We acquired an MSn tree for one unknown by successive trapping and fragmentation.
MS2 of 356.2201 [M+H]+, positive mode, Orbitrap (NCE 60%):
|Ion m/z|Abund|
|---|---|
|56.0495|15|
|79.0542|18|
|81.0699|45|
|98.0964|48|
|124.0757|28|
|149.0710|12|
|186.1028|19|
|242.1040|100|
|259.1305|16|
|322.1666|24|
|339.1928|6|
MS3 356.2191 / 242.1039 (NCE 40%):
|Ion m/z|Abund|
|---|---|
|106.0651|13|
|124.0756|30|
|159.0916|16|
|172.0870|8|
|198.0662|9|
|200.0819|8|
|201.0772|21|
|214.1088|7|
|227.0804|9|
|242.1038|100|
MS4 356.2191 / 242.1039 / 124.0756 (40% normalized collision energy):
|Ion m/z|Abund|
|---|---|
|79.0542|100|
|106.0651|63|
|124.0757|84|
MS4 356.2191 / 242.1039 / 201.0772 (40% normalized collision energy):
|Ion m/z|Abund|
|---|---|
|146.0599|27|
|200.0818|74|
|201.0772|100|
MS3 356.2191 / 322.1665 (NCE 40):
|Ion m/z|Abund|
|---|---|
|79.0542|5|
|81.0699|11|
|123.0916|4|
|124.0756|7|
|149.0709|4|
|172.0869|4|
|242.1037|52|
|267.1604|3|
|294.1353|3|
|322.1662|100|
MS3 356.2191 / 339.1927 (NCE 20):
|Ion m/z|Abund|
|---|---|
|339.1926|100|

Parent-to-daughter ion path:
C18H26N7O+, minus C6H14N2 gives C12H12N5O+, minus C2H3N gives C10H9N4O+
C18H26N7O+, minus H6N2 gives C18H20N5O+
C18H26N7O+, minus H3N gives C18H23N6O+
What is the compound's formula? C18H25N7O. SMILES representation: Cc1ccc(Nc2cc(NC3CCCCC3N)nnc2C(N)=O)nc1C.
